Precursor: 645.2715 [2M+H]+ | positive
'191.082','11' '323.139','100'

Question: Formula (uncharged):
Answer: C19H18N2O3
Question: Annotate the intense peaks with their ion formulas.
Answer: 323.139 C19H19N2O3+, 191.082 C10H11N2O2+
Question: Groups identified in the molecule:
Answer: amide, lactam, alcohol, benzene ring
Question: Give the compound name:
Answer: N-[(1S,2S)-2-hydroxy-2,3-dihydro-1H-inden-1-yl]-1-oxo-1,2,3,4-tetrahydroisoquinoline-4-carboxamide
Question: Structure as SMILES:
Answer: O=C1NCC(C(=O)NC2c3ccccc3CC2O)c2ccccc21
Question: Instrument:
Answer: Bruker timsTOF Pro 2
Question: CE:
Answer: 20 eV
Question: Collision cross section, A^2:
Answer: 246.7
